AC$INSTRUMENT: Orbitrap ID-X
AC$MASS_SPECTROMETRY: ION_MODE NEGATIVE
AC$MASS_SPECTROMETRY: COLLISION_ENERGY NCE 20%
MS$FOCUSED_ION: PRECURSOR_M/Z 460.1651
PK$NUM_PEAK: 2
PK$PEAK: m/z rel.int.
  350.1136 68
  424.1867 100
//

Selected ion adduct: [M+Cl]-. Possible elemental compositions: C16H33ClN5O4P (-0.4 ppm), C19H23F4N7 (+1.4 ppm), C23H27N3O5 (+1.5 ppm), C18H33ClF5NS (+3.4 ppm), C24H28FN3OS (+4.7 ppm); 56 CHNOPSFCl formulas within 5 ppm. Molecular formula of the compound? C23H27N3O5. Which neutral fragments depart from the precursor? ClH (hydrogen chloride) to 424.1867. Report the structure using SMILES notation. CC(C)(C)OC(=O)NCCCC#Cc1cccc2c1CN(C1CCC(=O)NC1=O)C2=O.
